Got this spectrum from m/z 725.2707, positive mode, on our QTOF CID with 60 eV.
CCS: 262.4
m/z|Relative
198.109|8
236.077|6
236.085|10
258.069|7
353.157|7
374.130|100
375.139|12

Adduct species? [2M+Na]+
Give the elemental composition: C20H21N3OS
Molecular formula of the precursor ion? C40H42N6NaO2S2+
Peak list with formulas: 374.130 C20H21N3NaOS+; 258.069 C13H12N3OS+; 236.085 C11H14N3OS+
SMILES: CCn1c(SC2Cc3ccccc3C2)nnc1-c1ccccc1OC
